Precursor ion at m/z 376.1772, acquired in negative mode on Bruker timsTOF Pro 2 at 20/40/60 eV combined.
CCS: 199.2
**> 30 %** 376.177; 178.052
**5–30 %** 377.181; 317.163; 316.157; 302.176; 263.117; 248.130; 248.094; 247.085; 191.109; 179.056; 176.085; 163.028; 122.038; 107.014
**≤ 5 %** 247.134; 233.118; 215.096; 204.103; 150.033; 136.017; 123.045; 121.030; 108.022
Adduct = [M-H]-
Formula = C20H27NO6
Fragments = 248.094 C13H14NO4-; 191.109 C12H15O2-; 178.052 C9H8NO3-
Smiles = COc1cc(C(=O)N(CC(=O)O)C2CCOCC2)ccc1OC1CCCC1
Name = 2-{1-[4-(cyclopentyloxy)-3-methoxyphenyl]-N-(oxan-4-yl)formamido}acetic acid
